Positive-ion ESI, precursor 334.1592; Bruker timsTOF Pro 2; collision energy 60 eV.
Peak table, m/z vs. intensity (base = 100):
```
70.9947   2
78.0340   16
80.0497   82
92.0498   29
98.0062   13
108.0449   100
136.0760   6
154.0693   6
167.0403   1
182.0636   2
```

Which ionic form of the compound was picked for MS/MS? [M+H]+
Exact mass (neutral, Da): 333.1511
Chemical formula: C17H23N3O2S
What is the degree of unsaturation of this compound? 8
Substructures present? amide; pyridine; thiazole
Candidate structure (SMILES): C(C)(C)(C)c1nc(CC(=O)NCc2cccnc2OCC)cs1
